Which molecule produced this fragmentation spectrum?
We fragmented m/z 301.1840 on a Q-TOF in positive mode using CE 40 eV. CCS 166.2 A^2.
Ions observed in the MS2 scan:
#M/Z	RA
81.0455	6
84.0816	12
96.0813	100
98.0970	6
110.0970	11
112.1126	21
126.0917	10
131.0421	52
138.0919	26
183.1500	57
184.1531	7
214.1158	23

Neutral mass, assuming [M+H]+: 301.1840 - 1.0073 = 300.1767 Da.
Filtering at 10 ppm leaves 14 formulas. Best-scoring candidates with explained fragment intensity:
C16H26ClFN2 -0.4 ppm, 43%
C9H20N10O2 -1.2 ppm, 54%
C14H22F2N4O +1.9 ppm, 94%
C17H21FN4 +5.7 ppm, 51%
C7H19F3N10 +7.0 ppm, 49%
Most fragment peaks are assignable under C14H22F2N4O, so it is kept (+1.9 ppm, RDBE 5).
The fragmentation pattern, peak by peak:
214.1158 C10H14F2N3+, loss of C4H9NO
183.1500 C10H19N2O+, loss of C4H4F2N2
138.0919 C8H12NO+, loss of C6H11F2N3
131.0421 C5H5F2N2+, loss of C9H18N2O
126.0917 C7H12NO+, loss of C7H11F2N3
112.1126 C7H14N+, loss of C7H9F2N3O
110.0970 C7H12N+, loss of C7H11F2N3O
96.0813 C6H10N+, loss of C8H13F2N3O
84.0816 C5H10N+, loss of C9H13F2N3O; tetrahydropyridinium (piperidine type)
The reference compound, CCNC(=O)CC1CCCCN1Cc1nccn1C(F)F, has the formula C14H22F2N4O.
